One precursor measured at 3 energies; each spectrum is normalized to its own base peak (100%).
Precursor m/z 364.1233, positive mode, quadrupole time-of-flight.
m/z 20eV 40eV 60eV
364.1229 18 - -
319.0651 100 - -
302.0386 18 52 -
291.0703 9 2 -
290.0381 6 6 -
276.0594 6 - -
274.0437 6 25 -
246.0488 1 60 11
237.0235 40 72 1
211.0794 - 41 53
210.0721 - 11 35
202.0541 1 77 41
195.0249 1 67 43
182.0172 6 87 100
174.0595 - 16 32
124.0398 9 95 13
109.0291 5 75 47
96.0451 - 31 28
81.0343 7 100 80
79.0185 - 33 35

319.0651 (C16H13ClFN2O2+) is most intense at low collision energy but is overtaken by 182.0172 (C9H6ClFN+) at high collision energy.
{"adduct": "[M+H]+", "formula": "C18H19ClFN3O2", "smiles": "CN(C)Cc1ccc(C(=O)NCCc2c[nH]c3c(F)cc(Cl)cc23)o1"}
